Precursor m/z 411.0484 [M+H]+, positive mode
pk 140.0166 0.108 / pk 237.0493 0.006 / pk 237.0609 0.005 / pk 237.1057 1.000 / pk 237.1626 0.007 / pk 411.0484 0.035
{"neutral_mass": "410.0412", "formula": "C16H19BrN4O2S", "precursor_ion": "C16H20BrN4O2S+", "smiles": "Cc1nc(C)c(C(=O)N2CCCC(COc3ncc(Br)cn3)C2)s1", "instrument": "Orbitrap ID-X", "collision_energy": "NCE 15%"}
